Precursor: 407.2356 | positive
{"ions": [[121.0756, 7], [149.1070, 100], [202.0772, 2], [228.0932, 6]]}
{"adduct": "[M+H]+", "formula": "C23H27FN6", "fragments": "228.0932 C13H11FN3+, 149.1070 C9H13N2+, 121.0756 C7H9N2+", "smiles": "CN(Cc1c2c(nn1C)CCCC2)C1CN(c2ccc(-c3ccc(F)cc3)nn2)C1", "instrument": "Orbitrap ID-X", "collision_energy": "NCE 60"}
